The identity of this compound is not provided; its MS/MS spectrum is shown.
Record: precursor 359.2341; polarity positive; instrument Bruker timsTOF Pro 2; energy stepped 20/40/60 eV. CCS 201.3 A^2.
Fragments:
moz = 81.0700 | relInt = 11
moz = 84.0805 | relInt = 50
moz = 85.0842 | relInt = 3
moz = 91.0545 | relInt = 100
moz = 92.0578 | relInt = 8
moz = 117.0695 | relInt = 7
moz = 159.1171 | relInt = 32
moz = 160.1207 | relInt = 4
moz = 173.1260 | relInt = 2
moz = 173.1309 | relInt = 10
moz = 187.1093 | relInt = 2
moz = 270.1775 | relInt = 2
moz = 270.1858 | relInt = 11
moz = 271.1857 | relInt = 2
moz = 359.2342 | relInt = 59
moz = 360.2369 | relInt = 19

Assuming [M+H]+, subtracting the adduct gives 359.2341 - 1.0073 = 358.2268 Da for the neutral.
At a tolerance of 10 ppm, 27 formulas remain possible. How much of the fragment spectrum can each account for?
C14H30N8OS +1.4 ppm, 88%
C21H30N2O3 +3.3 ppm, 86%
C15H31N6O2P +6.2 ppm, 87%
C16H28F2N6O -6.8 ppm, 88%
Coverage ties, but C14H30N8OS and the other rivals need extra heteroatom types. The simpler C21H30N2O3 is right (+3.3 ppm; RDBE 8).
Fragment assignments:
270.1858 C18H24NO+, loss of C3H7NO2
159.1171 C12H15+, loss of C9H16N2O3
117.0695 C9H9+, loss of C12H22N2O3
91.0545 C7H7+, loss of C14H24N2O3; benzyl/tropylium
84.0805 C5H10N+, loss of C16H21NO3; tetrahydropyridinium (piperidine type)
81.0700 C6H9+, loss of C15H22N2O3
What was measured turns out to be CN(CC(=O)O)C1CCN(C(=O)C2CCC(c3ccccc3)CC2)CC1, i.e. C21H30N2O3.
